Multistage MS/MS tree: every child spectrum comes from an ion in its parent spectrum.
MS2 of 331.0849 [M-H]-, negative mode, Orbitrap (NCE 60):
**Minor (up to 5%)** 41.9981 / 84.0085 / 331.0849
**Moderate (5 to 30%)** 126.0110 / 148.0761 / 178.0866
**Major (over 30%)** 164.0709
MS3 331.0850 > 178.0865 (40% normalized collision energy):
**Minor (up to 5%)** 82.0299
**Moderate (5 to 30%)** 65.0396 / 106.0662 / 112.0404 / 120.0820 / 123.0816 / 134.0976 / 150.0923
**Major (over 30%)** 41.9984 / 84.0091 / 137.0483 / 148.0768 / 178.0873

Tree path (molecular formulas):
C17H16ClN2O3- -(C7H4ClNO)-> C10H12NO2-
1. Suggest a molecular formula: C17H17ClN2O3
2. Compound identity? N-(3-chlorophenyl)-2-(1,3-dioxooctahydro-2H-4,7-methanoisoindol-2-yl)acetamide
3. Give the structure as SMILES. O=C(CN1C(=O)C2C3CCC(C3)C2C1=O)Nc1cccc(Cl)c1
